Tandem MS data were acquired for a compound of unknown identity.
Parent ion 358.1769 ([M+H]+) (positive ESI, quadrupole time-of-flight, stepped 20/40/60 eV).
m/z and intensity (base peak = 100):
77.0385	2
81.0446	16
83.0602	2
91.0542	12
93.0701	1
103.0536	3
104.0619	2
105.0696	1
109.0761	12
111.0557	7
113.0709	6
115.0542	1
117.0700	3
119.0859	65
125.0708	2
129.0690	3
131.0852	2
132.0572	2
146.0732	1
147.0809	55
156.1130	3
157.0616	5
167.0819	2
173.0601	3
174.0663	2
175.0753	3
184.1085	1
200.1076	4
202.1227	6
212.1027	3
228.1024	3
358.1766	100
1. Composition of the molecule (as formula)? C19H23N3O4
2. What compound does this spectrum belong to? 5-({[1-(5,6-dimethyl-2,3-dihydro-1-benzofuran-2-carbonyl)azetidin-3-yl]oxy}methyl)-3-ethyl-1,2,4-oxadiazole
3. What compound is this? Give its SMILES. CCc1noc(COC2CN(C(=O)C3Cc4cc(C)c(C)cc4O3)C2)n1
